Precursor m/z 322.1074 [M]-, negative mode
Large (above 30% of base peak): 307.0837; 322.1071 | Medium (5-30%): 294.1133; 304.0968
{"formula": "C19H16NO4+", "class": "Alkaloids and derivatives > Protoberberine alkaloids and derivatives", "name": "Groenlandicine", "smiles": "COc1cc2c(cc1O)CC[n+]1cc3c4c(ccc3cc1-2)OCO4", "reported_from": "Coptis trifolia, Coptis japonica", "instrument": "Orbitrap ID-X", "collision_energy": "NCE 20"}
